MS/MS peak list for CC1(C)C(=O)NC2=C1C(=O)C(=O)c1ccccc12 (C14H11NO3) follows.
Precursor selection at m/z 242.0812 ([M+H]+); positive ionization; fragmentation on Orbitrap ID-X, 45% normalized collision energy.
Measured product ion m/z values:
| m/z | rel. int. | ion |
|---|---|---|
| 186.0916 | 100 | C12H12NO+ |
| 168.0811 | 27 | C12H10N+ |
| 214.0869 | 20 | C13H12NO2+ |
| 196.0761 | 17 | C13H10NO+ |
| 158.0602 | 9 | C10H8NO+ |
| 169.0650 | 5 | C12H9O+ |
| 141.0699 | 4 | C11H9+ |
| 199.0632 | 4 | C12H9NO2+ |
| 167.0732 | 3 | C12H9N+ |
| 143.0731 | 2 | C10H9N+ |
| 242.0820 | 2 | C14H12NO3+ |
